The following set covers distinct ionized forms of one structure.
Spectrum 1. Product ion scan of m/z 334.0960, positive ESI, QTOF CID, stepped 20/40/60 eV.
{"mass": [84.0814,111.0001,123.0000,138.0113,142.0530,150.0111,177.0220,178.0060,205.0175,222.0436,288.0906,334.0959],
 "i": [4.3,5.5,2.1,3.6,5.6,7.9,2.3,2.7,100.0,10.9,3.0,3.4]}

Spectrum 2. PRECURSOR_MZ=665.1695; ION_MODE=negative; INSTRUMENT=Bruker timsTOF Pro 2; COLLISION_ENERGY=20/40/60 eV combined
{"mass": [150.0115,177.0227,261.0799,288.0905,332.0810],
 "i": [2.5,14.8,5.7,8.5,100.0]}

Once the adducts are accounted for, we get 333.0887 from 334.0960 as [M+H]+, 333.0884 from 665.1695 as [2M-H]-.
Which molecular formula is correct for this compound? C16H16ClN3O3. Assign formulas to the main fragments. from the [M+H]+ precursor, 222.0436 C10H9ClN3O+; 205.0175 C10H6ClN2O+; 142.0530 C9H6N2+; 111.0001 C6H4Cl+; 84.0814 C5H10N+. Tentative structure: CC(NC(=O)c1cnn(-c2cccc(Cl)c2)c1)(C(=O)O)C1CC1.
